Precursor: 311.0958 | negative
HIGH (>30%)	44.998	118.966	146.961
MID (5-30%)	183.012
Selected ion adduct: [M-H]-. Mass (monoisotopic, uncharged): 312.1029. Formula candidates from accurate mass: C18H17ClN2O (+0.4 ppm), C14H18FN2O3P (-2.7 ppm), C8H17F5N4OS (-4.0 ppm); 26 CHNOPSFCl formulas within 5 ppm. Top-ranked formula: C18H17ClN2O. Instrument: Orbitrap ID-X. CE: NCE 60.
